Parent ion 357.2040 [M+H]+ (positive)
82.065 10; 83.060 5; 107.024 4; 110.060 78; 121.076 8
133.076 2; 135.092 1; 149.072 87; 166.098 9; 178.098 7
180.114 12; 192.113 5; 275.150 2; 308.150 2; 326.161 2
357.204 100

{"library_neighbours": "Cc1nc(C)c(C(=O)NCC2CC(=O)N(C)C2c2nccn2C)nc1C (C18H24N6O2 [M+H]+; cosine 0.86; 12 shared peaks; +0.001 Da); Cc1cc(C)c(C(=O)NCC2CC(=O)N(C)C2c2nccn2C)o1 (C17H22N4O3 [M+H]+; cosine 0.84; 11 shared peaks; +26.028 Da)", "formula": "C18H24N6O2", "smiles": "CN1C(=O)CC(CNC(=O)c2cn3c(n2)CCCC3)C1c1nccn1C", "instrument": "Bruker timsTOF Pro 2", "collision_energy": "stepped 20/40/60 eV", "ccs": "190.9"}
